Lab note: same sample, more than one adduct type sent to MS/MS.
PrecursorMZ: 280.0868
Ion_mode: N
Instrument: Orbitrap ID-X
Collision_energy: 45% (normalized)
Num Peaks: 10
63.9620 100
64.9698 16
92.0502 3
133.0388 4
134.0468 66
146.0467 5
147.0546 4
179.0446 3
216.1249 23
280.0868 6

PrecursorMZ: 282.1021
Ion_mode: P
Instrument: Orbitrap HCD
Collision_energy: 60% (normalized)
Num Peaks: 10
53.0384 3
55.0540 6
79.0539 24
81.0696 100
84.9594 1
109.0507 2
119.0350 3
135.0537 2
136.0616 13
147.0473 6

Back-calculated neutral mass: 281.0941 from 280.0868 as [M-H]-, 281.0948 from 282.1021 as [M+H]+.
Elemental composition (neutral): C11H15N5O2S. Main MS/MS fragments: from the [M-H]- precursor, 216.1249 C11H14N5-, 146.0467 C6H4N5-, 134.0468 C5H4N5-, 64.9698 HO2S-, 63.9620 O2S-. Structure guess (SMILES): O=S1(=O)CCC(CNc2ncnc3[nH]ncc23)CC1.
